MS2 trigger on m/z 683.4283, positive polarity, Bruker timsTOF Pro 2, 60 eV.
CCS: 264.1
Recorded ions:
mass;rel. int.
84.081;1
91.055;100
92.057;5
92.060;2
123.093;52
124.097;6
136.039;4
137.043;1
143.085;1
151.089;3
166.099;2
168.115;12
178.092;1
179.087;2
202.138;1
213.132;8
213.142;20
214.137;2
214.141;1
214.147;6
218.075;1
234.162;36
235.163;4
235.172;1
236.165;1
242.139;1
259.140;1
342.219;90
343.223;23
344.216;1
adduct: [2M+H]+
fragments: 342.219 C20H28N3O2+; 123.093 C7H11N2+; 91.055 C7H7+
diagnostic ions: 91.055 = benzyl/tropylium
formula: C20H27N3O2
groups: amide; benzene ring; pyrazole
smiles: Cc1n[nH]c(C)c1C(C)C(=O)NC1CCCC1OCc1ccccc1
name: N-[2-(benzyloxy)cyclopentyl]-2-(3,5-dimethyl-1H-pyrazol-4-yl)propanamide
